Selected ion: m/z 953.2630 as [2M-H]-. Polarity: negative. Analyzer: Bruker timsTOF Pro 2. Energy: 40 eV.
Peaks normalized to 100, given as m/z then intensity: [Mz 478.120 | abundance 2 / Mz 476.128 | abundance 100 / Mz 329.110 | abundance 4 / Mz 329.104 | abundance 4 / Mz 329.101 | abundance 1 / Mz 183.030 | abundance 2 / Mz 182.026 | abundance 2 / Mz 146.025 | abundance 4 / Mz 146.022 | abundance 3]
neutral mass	477.1358
formula	C25H23N3O5S
precursor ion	C50H45N6O10S2-
fragments	146.025 C8H4NO2-
groups	amide, imide, sulfonamide, benzene ring
name	2-(1,3-dioxo-2,3-dihydro-1H-isoindol-2-yl)-3-phenyl-N-[2-(4-sulfamoylphenyl)ethyl]propanamide
smiles	NS(=O)(=O)c1ccc(CCNC(=O)C(Cc2ccccc2)N2C(=O)c3ccccc3C2=O)cc1
